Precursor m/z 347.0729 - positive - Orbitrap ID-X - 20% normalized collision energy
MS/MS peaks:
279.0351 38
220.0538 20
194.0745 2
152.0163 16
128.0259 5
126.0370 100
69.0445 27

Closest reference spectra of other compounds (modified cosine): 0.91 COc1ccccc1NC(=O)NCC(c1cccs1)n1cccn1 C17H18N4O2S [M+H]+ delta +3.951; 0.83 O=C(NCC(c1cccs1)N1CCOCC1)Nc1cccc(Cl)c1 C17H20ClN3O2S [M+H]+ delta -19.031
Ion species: [M+H]+
What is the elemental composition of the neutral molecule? C16H15ClN4OS
Best-matching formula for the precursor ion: C16H16ClN4OS+
Structure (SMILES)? c1ccn(C(CNC(=O)Nc2ccccc2Cl)c2ccsc2)n1
So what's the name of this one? 1-(2-chlorophenyl)-3-[2-(1H-pyrazol-1-yl)-2-(thiophen-3-yl)ethyl]urea
